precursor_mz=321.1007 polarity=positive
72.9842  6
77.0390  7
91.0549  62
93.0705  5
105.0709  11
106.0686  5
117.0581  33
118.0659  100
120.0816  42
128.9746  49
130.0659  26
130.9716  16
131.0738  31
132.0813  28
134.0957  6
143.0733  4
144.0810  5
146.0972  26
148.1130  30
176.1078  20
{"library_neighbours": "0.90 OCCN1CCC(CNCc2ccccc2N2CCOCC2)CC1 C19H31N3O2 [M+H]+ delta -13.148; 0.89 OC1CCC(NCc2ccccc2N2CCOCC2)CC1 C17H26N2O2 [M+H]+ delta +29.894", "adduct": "[M+H]+", "neutral_mass": "320.0928", "candidate_formulas": "C16H17ClN2O3 (+2.0 ppm), C16H17ClF4 (-6.5 ppm), C10H17F4N2O3P (+6.7 ppm), C16H20Cl2F2 (+7.5 ppm), C10H15F2N6O2P (-8.7 ppm); 75 CHNOPSFCl formulas within 10 ppm", "formula": "C16H17ClN2O3", "precursor_ion": "C16H18ClN2O3+", "fragments": "128.9746 C5H2ClO2+; 118.0659 C8H8N+; 91.0549 C7H7+", "diagnostic_ions": "91.0549 = benzyl/tropylium; 77.0390 = phenyl", "smiles": "c1cccc(N2CCOCC2)c1CNC(=O)c1ccc(Cl)o1", "name": "5-chloro-N-{[2-(morpholin-4-yl)phenyl]methyl}furan-2-carboxamide", "instrument": "Bruker timsTOF Pro 2", "collision_energy": "60 eV", "ccs": "171.3"}
